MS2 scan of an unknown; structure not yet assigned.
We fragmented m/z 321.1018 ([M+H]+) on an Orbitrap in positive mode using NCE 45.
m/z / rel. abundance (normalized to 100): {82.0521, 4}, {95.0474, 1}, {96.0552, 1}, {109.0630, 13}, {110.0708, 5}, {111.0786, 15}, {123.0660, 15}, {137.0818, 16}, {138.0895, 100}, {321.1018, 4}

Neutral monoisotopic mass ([M+H]+): 321.1018 - 1.0073 = 320.0945 Da
How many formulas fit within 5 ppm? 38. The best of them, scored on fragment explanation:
C12H10F2N8O -0.1 ppm, 100%
C14H16N4O3S +0.7 ppm, 100%
C12H18F2N4S2 +1.3 ppm, 100%
C15H9FN8 +3.4 ppm, 100%
The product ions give C14H16N4O3S and C15H9FN8 the same support; formula: C14H16N4O3S (+0.7 ppm, RDBE 9).
Taking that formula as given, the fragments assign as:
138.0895 C6H10N4+, loss of C8H7O3S
137.0818 C6H9N4+, loss of C8H8O3S
123.0660 C5H7N4+, loss of C9H10O3S
110.0708 C5H8N3+, loss of C9H9NO3S
109.0630 C5H7N3+, loss of C9H10NO3S
Likely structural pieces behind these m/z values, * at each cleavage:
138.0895 *Nc1cnc(N(C)C)nc1
137.0818 *Nc1cnc(N(C)C)nc1
The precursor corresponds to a C14H16N4O3S species with structure CN(C)c1ncc(NS(=O)(=O)c2ccc3c(c2)CCO3)cn1.
